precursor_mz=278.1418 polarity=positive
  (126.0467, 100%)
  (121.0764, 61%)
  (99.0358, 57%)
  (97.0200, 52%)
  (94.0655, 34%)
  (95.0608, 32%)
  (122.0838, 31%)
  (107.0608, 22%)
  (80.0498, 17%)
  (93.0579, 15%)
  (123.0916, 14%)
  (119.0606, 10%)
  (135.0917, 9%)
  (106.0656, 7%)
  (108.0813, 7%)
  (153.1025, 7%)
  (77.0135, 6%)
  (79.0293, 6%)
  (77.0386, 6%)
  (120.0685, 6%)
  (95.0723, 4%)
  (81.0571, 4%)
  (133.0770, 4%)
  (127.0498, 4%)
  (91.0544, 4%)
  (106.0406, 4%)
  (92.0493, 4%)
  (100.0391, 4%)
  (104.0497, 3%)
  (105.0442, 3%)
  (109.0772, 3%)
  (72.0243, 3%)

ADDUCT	[M+H]+
CANDIDATE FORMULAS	C15H20ClN3 (-0.2 ppm), C13H16FN5O (+2.3 ppm), C7H18F3N5O3 (-6.0 ppm), C16H15N5 (+6.4 ppm); 15 CHNOPSFCl formulas within 10 ppm
FORMULA	C13H16FN5O
SMILES	Cn1cc(C2OCCC2CNc2ncc(F)cn2)cn1
INSTRUMENT	Bruker timsTOF Pro 2
COLLISION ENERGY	60 eV
CCS	160.1
